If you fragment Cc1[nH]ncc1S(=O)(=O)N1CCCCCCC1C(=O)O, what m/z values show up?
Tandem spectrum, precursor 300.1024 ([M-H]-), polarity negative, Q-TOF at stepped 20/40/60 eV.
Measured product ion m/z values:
* 81.045 <0.47> C4H5N2-
* 145.007 <0.92> C4H5N2O2S-
* 148.007 <0.04> C4H6NO3S-
* 156.102 <0.04> C8H14NO2-
* 215.089 <0.04>
* 256.110 <0.11> C11H18N3O2S-
* 300.102 <1.00> C12H18N3O4S-
Ion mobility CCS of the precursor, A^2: 181.1
